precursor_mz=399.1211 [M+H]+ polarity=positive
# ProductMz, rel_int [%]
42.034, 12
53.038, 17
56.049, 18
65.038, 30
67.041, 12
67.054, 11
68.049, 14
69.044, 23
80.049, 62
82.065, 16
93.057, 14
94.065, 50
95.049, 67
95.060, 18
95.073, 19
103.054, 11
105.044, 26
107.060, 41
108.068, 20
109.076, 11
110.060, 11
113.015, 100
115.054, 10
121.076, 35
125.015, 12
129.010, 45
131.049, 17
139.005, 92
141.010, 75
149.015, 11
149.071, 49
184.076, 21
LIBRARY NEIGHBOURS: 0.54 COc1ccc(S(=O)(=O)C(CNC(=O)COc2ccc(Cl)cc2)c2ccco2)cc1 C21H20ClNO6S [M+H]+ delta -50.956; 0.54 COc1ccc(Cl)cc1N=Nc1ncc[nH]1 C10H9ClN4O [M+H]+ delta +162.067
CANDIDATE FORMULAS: C14H20F2N2O9 (+0.3 ppm), C15H28Cl2N4S2 (+1.5 ppm), C20H19ClN4O3 (-1.9 ppm); 97 CHNOPSFCl formulas within 5 ppm
FORMULA: C20H19ClN4O3
SMILES: c1(COc2ccccc2)cn(C2CN(C(=O)COc3ccc(Cl)cc3)C2)nn1
INSTRUMENT: Orbitrap ID-X
COLLISION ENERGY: NCE 60%
